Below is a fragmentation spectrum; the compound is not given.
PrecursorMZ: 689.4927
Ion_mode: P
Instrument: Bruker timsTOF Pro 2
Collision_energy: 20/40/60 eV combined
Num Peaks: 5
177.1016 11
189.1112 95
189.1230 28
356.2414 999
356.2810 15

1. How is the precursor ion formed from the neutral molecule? [2M+Na]+
2. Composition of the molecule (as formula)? C18H31N5O
3. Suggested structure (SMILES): CCC1(C)CCC(NC(=O)N2CC(N)C(c3cn(C)cn3)C2)CC1
